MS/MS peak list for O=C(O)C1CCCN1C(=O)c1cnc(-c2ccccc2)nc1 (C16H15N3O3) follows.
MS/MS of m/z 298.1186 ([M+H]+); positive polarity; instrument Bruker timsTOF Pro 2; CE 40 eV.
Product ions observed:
picco 82.029: 35.2 (C4H4NO+)
picco 95.061: 35.8
picco 104.050: 32.2
picco 123.092: 58.4
picco 142.066: 27.8
picco 183.056: 31.2 (C11H7N2O+)
picco 185.072: 100.0 (C11H9N2O+)
picco 201.067: 30.4
